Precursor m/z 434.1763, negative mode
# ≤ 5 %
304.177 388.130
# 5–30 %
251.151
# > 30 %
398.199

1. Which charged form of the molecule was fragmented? [M+Cl]-
2. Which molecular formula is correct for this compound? C21H26FN5O2
3. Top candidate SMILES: CC(=O)NC(Cc1c[nH]c2cc(F)ccc12)C(=O)Nc1cc(CC(C)(C)C)[nH]n1
4. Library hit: N-[3-(2,2-dimethylpropyl)-1H-pyrazol-5-yl]-2-acetamido-3-(6-fluoro-1H-indol-3-yl)propanamide
5. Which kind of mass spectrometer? Orbitrap ID-X
6. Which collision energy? NCE 20
